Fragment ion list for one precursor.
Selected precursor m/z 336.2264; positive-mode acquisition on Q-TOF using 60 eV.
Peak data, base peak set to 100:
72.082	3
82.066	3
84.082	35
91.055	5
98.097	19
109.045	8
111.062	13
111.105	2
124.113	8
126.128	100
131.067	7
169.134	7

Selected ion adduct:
[M+H]+
Monoisotopic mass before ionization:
335.2184
Q: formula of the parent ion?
C16H29F3N3O+
For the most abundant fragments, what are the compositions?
169.134 C9H17N2O+, 131.067 C7H9F2+, 126.128 C8H16N+, 124.113 C8H14N+, 98.097 C6H12N+, 84.082 C5H10N+, 82.066 C5H8N+, 72.082 C4H10N+
Label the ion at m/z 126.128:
C8H16N+
The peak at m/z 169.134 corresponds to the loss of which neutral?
C7H12F3N
What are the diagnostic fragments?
84.082 = tetrahydropyridinium (piperidine type)
Empirical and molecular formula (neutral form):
C16H28F3N3O
Equivalents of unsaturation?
3
What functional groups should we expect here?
tertiary amine, urea, piperidine, trifluoromethyl
Report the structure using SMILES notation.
CCCN1CCC(NC(=O)NC2CCCC(C(F)(F)F)C2)CC1
